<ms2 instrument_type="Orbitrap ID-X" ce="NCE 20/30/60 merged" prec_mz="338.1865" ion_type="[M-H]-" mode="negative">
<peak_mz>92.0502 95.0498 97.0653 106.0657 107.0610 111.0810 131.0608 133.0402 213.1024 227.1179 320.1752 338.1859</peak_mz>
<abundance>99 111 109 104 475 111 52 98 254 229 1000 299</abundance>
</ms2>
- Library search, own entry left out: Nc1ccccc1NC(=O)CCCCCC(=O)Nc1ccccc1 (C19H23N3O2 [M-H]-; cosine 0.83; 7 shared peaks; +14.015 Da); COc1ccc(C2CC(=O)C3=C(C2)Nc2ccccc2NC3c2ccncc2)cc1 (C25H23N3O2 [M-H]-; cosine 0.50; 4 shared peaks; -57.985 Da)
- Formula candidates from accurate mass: C15H26ClN7 (-0.1 ppm), C10H23F2N9O2 (-1.5 ppm), C20H25N3O2 (-2.7 ppm), C11H27FN7O2P (-3.0 ppm), C13H30N3O5P (+4.3 ppm); 14 CHNOPSFCl formulas within 5 ppm
- Best-fit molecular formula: C20H25N3O2
